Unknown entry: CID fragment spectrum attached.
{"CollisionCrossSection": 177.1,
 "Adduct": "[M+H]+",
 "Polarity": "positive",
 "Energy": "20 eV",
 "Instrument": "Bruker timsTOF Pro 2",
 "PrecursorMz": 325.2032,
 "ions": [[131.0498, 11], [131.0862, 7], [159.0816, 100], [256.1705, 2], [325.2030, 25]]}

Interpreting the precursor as [M+H]+ gives M = 325.2032 - 1.0073, i.e. 324.1959 Da.
23 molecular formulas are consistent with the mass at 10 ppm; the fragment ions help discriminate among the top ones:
C16H25FN4O2 -0.7 ppm, 100%
C19H24N4O +2.8 ppm, 100%
C9H25FN10S -2.8 ppm, 100%
C13H26F2N4O3 -4.2 ppm, 100%
Result: C19H24N4O (+2.8 ppm, RDBE 10). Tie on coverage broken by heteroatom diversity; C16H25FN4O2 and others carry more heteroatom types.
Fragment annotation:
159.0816 C11H11O+, loss of C8H14N4
131.0862 C10H11+, loss of C9H14N4O
131.0498 C9H7O+, loss of C10H18N4
Fragmentation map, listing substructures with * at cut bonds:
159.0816 *C(=O)c1ccccc1C1CCC1
131.0862 *c1ccccc1C1CCC1
Formula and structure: C19H24N4O; O=C(c1ccccc1C1CCC1)N1CCCC(Cn2cncn2)C1
